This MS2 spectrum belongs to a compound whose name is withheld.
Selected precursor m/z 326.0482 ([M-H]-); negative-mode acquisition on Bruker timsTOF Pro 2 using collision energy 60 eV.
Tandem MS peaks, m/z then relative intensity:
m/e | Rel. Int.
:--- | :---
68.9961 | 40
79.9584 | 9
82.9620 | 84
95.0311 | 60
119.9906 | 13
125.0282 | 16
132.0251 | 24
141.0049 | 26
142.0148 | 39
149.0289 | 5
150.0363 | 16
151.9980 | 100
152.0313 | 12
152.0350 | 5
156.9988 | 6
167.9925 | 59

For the [M-H]- case the neutral comes to 326.0482 + 1.0073 = 327.0555 Da.
Formula: C12H13F4NO3S, +0.8 ppm, RDBE 5 (one of 79 candidates at 10 ppm).
Fragment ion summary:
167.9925 C7H3FNOS-, loss of C5H9F3O2
150.0363 C8H5FNO-, loss of C4H7F3O2S
132.0251 C8H3FN-, loss of C4H9F3O3S
79.9584 O3S-, loss of C12H12F4N
68.9961 CF3-, loss of C11H12FNO3S
Taken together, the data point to FC(F)(F)S(=O)(=O)c1cc(F)ccc1NCC1(O)CCC1 (C12H13F4NO3S).
